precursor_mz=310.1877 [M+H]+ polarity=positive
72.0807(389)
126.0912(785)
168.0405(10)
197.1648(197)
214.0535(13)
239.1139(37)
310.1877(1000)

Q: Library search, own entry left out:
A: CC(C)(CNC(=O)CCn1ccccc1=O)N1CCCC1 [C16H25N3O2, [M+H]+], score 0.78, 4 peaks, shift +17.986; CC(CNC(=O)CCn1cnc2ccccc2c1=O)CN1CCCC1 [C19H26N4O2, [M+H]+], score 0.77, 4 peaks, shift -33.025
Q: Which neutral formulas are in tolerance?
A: C14H23N5O3 (+1.1 ppm), C11H24FN5O4 (-2.6 ppm), C13H28ClN3O3 (-4.8 ppm); 7 CHNOPSFCl formulas within 5 ppm
Q: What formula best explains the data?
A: C14H23N5O3
Q: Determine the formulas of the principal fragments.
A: 239.1139 C10H15N4O3+; 197.1648 C11H21N2O+; 126.0912 C7H12NO+; 72.0807 C4H10N+
Q: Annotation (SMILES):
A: CC(C)(CNC(=O)CCn1cc([N+](=O)[O-])cn1)N1CCCC1
Q: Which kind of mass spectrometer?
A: Orbitrap ID-X
Q: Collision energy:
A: 20% (normalized)
